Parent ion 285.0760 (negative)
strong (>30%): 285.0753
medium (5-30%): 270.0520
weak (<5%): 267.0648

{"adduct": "[M-H]-", "candidate_formulas": "C9H17ClF2N4S (+0.8 ppm), C14H16F2O2S (-2.2 ppm), C16H14O5 (-3.0 ppm); 20 CHNOPSFCl formulas within 5 ppm", "formula": "C16H14O5", "neutral_losses": "CH3 (a methyl radical) to 270.0520", "np_class": "Shikimates and Phenylpropanoids / Flavonoids", "smiles": "COc1cc2c(cc1O)OC(c1ccccc1)C(O)C2=O", "name": "7-Hydroxy-6-methoxydihydroflavonol", "reported_from": "Dalbergia ecastaphyllum", "instrument": "Orbitrap ID-X", "collision_energy": "20% (normalized)"}
